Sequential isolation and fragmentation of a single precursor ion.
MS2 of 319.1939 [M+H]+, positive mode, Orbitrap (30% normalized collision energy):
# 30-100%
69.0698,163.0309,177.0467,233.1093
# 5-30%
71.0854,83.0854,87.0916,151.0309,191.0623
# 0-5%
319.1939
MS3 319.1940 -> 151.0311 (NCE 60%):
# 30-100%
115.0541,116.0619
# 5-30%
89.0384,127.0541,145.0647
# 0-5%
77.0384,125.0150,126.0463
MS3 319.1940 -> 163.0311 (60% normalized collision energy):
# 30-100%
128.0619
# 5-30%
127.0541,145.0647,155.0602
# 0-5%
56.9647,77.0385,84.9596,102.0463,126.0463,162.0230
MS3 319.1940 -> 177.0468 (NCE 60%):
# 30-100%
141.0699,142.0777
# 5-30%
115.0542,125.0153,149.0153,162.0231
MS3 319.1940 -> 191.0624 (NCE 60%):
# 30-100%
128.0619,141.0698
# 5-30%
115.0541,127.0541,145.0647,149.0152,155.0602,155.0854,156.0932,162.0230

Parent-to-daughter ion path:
C19H28ClN2+ -(C10H20N2)-> C9H8Cl+
C19H28ClN2+ -(C9H20N2)-> C10H8Cl+
C19H28ClN2+ -(C8H18N2)-> C11H10Cl+
C19H28ClN2+ -(C7H16N2)-> C12H12Cl+
formula: C19H27ClN2
smiles: CC1(C)CCC(CN2CCNCC2)=C(c2ccc(Cl)cc2)C1
